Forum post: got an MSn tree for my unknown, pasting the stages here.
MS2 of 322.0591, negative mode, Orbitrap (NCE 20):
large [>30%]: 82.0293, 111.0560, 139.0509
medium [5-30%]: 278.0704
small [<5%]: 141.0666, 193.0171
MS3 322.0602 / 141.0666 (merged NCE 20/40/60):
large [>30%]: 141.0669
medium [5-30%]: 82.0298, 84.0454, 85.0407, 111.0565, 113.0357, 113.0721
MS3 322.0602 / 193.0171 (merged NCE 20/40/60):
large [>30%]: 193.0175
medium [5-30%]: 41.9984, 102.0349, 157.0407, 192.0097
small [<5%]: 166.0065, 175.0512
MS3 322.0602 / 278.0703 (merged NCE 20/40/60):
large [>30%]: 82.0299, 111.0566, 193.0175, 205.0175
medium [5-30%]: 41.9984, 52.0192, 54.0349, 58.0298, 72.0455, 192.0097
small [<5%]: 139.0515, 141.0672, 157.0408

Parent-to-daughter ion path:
C14H13ClN3O4-, minus C8H4ClNO2 gives C6H9N2O2-
C14H13ClN3O4-, minus C5H7NO3 gives C9H6ClN2O-
C14H13ClN3O4-, minus CO2 gives C13H13ClN3O2-
{"adduct": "[M-H]-", "formula": "C14H14ClN3O4", "smiles": "CN1N=C(C(=O)NC(C(=O)O)c2ccc(Cl)cc2)CCC1=O"}
